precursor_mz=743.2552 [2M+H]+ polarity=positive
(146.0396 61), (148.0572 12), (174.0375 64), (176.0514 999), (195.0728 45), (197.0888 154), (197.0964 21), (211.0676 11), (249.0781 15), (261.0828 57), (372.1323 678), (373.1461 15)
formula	C20H16F3N3O
fragments	372.1323 C20H17F3N3O+; 197.0888 C10H11F2N2+; 195.0728 C10H9F2N2+; 146.0396 C9H5FN+
smiles	c1c(C(=O)N2CCN(c3cc(F)ccc3F)CC2)cnc2ccc(F)cc12
instrument	Bruker timsTOF Pro 2
collision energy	60 eV
ccs	281.4
